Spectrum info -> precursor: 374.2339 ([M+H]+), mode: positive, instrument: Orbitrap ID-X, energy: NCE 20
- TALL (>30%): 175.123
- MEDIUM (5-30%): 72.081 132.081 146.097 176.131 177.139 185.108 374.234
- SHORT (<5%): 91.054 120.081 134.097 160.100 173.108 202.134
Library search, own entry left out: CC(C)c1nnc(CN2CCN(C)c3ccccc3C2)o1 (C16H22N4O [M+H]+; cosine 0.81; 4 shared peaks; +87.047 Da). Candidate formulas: C23H27N5 (-0.1 ppm), C17H34F3NO2S (+1.0 ppm), C15H31N7O2S (+1.7 ppm), C20H36FNS2 (-1.9 ppm), C22H32ClN3 (-5.0 ppm); 16 CHNOPSFCl formulas within 5 ppm. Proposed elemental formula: C23H27N5. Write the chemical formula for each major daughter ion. 185.108 C12H13N2+; 177.139 C11H17N2+; 175.123 C11H15N2+; 146.097 C10H12N+; 132.081 C9H10N+. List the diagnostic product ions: 91.054 = benzyl/tropylium. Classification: Azoles / Pyrazoles. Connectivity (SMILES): Cc1nn(-c2ccccc2)c(C)c1C=NN1CCN(Cc2ccccc2)CC1. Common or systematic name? SANT-1.
